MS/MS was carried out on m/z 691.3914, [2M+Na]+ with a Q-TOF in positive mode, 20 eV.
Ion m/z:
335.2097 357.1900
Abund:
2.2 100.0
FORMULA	C17H26N4O3
FRAGMENTS	357.1900 C17H26N4NaO3+
RDBE	7
